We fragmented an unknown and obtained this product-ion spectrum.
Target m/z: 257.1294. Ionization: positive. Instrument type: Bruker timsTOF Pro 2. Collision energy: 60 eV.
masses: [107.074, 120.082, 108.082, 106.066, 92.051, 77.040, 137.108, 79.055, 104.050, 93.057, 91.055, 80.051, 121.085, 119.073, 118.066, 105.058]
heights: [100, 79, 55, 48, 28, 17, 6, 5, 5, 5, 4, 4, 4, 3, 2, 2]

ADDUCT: [M+H]+
FORMULA: C15H16N2O2
SMILES: Cc1ccc(CCNC(=O)c2ccccc2O)cn1
NAME: 2-hydroxy-N-[2-(6-methylpyridin-3-yl)ethyl]benzamide
